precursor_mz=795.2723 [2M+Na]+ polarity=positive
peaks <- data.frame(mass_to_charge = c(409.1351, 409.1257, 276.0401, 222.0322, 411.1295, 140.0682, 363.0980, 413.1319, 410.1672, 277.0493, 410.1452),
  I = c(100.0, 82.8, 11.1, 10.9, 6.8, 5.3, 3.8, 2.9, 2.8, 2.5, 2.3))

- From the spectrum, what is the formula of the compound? C19H22N4O3S
- Precursor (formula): C38H44N8NaO6S2+
- Give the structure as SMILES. CCOC(=O)c1cnc(SC(C)C(=O)N2CCc3ccccc3C2)nc1N
- Proper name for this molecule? ethyl 4-amino-2-{[1-oxo-1-(1,2,3,4-tetrahydroisoquinolin-2-yl)propan-2-yl]sulfanyl}pyrimidine-5-carboxylate
- MS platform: Bruker timsTOF Pro 2
- Collision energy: 60 eV
- Collision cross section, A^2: 264.3
